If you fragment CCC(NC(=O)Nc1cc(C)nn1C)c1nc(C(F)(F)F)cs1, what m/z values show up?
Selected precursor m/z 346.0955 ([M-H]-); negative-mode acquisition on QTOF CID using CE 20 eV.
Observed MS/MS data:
{(95.0493 3) | (110.0729 42) | (124.9682 3) | (151.9785 31) | (192.0103 21) | (209.0361 2) | (235.0157 100) | (306.0825 2) | (346.0962 18)}
